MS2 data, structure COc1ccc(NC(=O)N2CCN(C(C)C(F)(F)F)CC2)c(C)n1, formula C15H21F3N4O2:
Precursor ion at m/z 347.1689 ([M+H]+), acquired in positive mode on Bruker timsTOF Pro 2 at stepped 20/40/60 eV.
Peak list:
105.045 4 C6H5N2+
121.040 3 C6H5N2O+
122.048 7
133.040 6
150.043 20 C7H6N2O2+
165.067 100 C8H9N2O2+
183.111 10 C7H14F3N2+
347.170 9 C15H22F3N4O2+
